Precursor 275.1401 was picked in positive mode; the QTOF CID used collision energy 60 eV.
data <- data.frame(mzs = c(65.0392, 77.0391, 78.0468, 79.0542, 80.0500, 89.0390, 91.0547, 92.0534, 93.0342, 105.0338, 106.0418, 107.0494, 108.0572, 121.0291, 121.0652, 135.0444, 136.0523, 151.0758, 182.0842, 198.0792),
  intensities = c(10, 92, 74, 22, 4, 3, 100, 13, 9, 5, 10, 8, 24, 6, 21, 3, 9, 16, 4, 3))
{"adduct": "[M+H]+", "formula": "C15H18N2O3", "smiles": "COc1cc(CNc2ncccc2CO)cc(OC)c1"}
